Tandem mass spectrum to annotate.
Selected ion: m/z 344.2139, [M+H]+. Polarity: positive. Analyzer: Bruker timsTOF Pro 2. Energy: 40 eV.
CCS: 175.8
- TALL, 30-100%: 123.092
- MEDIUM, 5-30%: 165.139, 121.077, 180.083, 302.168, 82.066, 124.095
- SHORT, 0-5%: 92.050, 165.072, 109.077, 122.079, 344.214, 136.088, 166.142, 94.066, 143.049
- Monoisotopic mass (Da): 343.2060
- Annotated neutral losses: C3H6 (propene) to 302.168
- Give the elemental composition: C20H26FN3O
- Elucidated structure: O1CCCC(NCc2ccc(N(C)C(C)C)nc2)c2cccc(F)c21
